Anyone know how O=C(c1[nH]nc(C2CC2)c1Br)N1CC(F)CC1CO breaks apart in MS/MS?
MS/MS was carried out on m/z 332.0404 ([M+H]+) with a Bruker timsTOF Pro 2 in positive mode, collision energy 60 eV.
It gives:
77.039, 475
78.047, 999
82.065, 165 (C5H8N+)
102.072, 295 (C5H9FN+)
105.034, 401
105.045, 176 (C6H5N2+)
212.965, 193 (C7H6BrN2O+)
